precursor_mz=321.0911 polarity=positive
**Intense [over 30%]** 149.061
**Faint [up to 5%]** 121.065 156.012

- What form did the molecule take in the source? [M+H]+
- Which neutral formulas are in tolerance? C15H22ClFS2 (+0.9 ppm), C15H16N2O4S (+2.3 ppm), C12H23ClF2OS2 (-2.7 ppm), C12H15ClF2N4O2 (-4.2 ppm), C12H14F2N2O6 (+5.7 ppm); 81 CHNOPSFCl formulas within 10 ppm
- Molecular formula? C15H16N2O4S
- Fragment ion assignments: 149.061 C9H9O2+
- Which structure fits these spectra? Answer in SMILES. COc1ccc(C(=O)NCCc2nc(C(=O)O)cs2)c(C)c1
- Which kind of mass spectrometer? Bruker timsTOF Pro 2
- Collision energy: 20 eV
- Collision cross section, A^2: 172.8
